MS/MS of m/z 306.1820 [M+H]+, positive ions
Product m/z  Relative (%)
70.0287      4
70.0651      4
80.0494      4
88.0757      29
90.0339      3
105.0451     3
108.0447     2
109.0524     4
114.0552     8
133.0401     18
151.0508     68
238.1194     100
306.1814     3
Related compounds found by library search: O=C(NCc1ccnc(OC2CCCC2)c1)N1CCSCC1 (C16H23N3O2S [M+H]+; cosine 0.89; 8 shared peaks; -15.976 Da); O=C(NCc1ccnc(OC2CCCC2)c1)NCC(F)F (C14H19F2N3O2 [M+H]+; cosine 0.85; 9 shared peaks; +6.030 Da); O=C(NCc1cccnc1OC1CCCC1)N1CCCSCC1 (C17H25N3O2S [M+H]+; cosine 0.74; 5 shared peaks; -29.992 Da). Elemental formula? C16H23N3O3. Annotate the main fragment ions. 238.1194 C11H16N3O3+, 151.0508 C7H7N2O2+, 133.0401 C7H5N2O+, 114.0552 C5H8NO2+, 88.0757 C4H10NO+. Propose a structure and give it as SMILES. O=C(NCc1ccnc(OC2CCCC2)c1)N1CCOCC1. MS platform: Bruker timsTOF Pro 2. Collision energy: stepped 20/40/60 eV. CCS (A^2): 177.8.
